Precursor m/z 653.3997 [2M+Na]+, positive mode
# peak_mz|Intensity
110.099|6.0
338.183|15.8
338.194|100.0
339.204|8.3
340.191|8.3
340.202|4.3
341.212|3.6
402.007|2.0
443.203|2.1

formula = C17H25N5O
precursor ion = C34H50N10NaO2+
fragments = 338.194 C17H25N5NaO+
groups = amide, tertiary amine, piperidine, pyrazole
smiles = CNC(=O)c1ccc(C2CCCCN2CCn2cccn2)n1C
instrument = Bruker timsTOF Pro 2
collision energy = stepped 20/40/60 eV
